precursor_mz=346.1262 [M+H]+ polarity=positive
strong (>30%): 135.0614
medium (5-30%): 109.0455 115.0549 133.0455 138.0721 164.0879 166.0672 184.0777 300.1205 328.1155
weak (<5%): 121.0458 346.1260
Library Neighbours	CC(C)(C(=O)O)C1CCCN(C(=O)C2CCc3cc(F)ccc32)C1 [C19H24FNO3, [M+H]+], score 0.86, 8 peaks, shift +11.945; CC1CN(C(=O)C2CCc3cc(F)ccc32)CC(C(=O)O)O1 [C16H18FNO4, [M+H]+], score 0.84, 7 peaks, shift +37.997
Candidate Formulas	C11H24NO9P (+0.2 ppm), C14H21ClFN5S (-0.3 ppm), C16H18F3NO4 (+0.4 ppm), C19H17F2NO3 (+3.7 ppm), C14H20FN3O4S (+8.9 ppm); 67 CHNOPSFCl formulas within 10 ppm
Formula	C19H17F2NO3
Fragments	328.1155 C19H16F2NO2+, 300.1205 C18H16F2NO+
Smiles	O=C(O)C(CNC(=O)C1CCc2cc(F)ccc21)c1ccc(F)cc1
Instrument	Bruker timsTOF Pro 2
Collision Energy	stepped 20/40/60 eV
